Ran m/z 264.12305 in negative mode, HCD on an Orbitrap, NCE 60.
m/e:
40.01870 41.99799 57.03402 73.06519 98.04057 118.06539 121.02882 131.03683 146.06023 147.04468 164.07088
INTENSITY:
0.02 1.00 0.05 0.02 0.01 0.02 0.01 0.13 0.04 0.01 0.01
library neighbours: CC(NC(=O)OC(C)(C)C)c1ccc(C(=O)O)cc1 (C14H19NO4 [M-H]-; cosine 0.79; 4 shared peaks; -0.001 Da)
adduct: [M-H]-
candidate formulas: C15H20FNS (+1.0 ppm), C7H16FN7O3 (+1.7 ppm), C12H21F2NOS (-3.3 ppm), C14H19NO4 (-4.1 ppm); 6 CHNOPSFCl formulas within 5 ppm
formula: C14H19NO4
precursor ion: C14H18NO4-
fragments: 131.03683 C8H5NO-, 57.03402 C3H5O-, 41.99799 CNO-
smiles: CC(NC(=O)OC(C)(C)C)c1cccc(C(=O)O)c1
name: (S)-3-(1-TERT-BUTOXYCARBONYLAMINO-ETHYL)-BENZOIC ACID
